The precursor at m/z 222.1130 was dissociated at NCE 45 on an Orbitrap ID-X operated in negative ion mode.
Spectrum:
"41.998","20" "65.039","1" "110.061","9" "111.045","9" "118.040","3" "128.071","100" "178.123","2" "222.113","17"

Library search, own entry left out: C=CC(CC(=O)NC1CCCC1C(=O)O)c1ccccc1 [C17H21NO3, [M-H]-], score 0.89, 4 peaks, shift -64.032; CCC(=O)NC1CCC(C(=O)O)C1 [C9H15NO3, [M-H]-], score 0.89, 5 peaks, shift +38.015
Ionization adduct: [M-H]-
Write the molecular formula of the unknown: C12H17NO3
Molecular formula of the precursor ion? C12H16NO3-
Assign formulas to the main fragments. 128.071 C6H10NO2-, 111.045 C6H7O2-, 41.998 CNO-
Signature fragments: 41.998 = cyanate
Give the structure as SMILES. O=C(O)C1CCC(NC(=O)C2CC=CC2)C1
